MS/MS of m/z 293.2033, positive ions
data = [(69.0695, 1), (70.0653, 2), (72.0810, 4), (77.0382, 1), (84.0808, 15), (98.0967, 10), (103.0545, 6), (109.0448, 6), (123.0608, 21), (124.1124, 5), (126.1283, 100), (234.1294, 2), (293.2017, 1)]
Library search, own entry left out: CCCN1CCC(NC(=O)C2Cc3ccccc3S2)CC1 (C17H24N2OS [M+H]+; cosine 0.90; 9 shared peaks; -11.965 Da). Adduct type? [M+H]+. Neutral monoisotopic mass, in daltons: 292.1951. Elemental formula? C17H25FN2O. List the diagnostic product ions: 109.0448 = fluorobenzyl; 84.0808 = tetrahydropyridinium (piperidine type). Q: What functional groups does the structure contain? amide; tertiary amine; benzene ring; piperidine; aryl fluoride. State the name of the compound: 3-(2-fluorophenyl)-N-(1-propylpiperidin-4-yl)propanamide. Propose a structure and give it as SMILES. N1(CCC)CCC(NC(=O)CCc2ccccc2F)CC1. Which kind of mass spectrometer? Bruker timsTOF Pro 2. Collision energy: 40 eV. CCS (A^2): 165.5.
